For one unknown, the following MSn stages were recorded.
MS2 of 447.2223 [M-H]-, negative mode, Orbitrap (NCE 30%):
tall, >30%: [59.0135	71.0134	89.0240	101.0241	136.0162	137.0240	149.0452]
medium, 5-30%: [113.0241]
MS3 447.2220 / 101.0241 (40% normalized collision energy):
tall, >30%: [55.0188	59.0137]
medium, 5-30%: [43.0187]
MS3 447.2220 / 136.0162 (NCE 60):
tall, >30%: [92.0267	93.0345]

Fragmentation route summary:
C21H35O10-, minus C17H30O7 gives C4H5O3-
C21H35O10-, minus C14H31O7 gives C7H4O3-
FORMULA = C21H36O10
NP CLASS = Terpenoids > Monoterpenoids
SMILES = OC1(CO)COC(OCC2OC(OCC=C(C)CCC=C(C)C)C(O)C(O)C2O)C1O
